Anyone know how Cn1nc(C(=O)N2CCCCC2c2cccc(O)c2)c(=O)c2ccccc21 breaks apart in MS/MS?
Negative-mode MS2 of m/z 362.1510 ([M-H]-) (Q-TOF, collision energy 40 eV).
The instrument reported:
**s (over 30%)** 145.0408 [C8H5N2O-],158.0474 [C9H6N2O-],176.1079 [C11H14NO-],202.0873 [C12H12NO2-],362.1507 [C21H20N3O3-]
**m (5 to 30%)** 131.0370 [C8H5NO-],159.0551 [C9H7N2O-],174.0926 [C11H12NO-]
Collision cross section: 182.7
